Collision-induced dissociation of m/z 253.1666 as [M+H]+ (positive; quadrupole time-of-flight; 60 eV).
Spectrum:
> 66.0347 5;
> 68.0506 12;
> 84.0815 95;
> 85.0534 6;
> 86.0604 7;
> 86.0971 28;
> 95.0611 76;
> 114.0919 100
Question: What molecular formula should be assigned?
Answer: C12H20N4O2
Question: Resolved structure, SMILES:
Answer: CCN1CCOCC1C(=O)NCc1c[nH]nc1C
